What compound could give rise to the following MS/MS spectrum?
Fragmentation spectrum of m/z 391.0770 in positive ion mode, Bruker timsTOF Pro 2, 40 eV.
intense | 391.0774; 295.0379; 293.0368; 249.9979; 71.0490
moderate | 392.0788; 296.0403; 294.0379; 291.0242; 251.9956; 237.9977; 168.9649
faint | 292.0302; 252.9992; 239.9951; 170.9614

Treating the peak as [M+H]+ leaves a neutral of 391.0770 - 1.0073 = 390.0697 Da.
Allowing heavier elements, C17H19BrN4O2 fits at +1.5 ppm (RDBE 10).
Proposed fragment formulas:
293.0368 C12H14BrN4+, loss of C5H6O2
291.0242 C12H12BrN4+, loss of C5H8O2
249.9979 C10H9BrN3+, loss of C7H11NO2
237.9977 C9H9BrN3+, loss of C8H11NO2
168.9649 C7H6Br+, loss of C10H14N4O2
71.0490 C4H7O+, loss of C13H13BrN4O
Bond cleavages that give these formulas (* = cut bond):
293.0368 *N1CCn2c(Cc3cccc(Br)c3)nnc2C1
291.0242 *N1CCn2c(Cc3cccc(Br)c3)nnc2C1
237.9977 *c1nnc(Cc2cccc(Br)c2)n1*
168.9649 *Cc1cccc(Br)c1
Conclusion: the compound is O=C(C1CCCO1)N1CCn2c(Cc3cccc(Br)c3)nnc2C1, formula C17H19BrN4O2.
